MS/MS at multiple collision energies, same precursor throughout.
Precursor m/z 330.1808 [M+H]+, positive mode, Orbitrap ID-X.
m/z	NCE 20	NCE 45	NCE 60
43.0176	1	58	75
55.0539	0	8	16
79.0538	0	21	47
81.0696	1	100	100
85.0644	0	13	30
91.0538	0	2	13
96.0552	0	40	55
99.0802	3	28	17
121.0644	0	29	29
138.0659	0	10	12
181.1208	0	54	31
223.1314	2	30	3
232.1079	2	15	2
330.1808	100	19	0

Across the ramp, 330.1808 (C18H24N3O3+) is the base peak at the low end and 81.0696 (C6H9+) at the high end.
1. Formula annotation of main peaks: 232.1079 C12H14N3O2+, 223.1314 C11H17N3O2+, 181.1208 C9H15N3O+, 138.0659 C6H8N3O+, 121.0644 C8H9O+, 99.0802 C6H11O+, 96.0552 C4H6N3+, 91.0538 C7H7+
2. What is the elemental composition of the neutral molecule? C18H23N3O3
3. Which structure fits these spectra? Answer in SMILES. Cc1ccccc1OCC(=O)Nc1cnn(CC2CCCCO2)c1
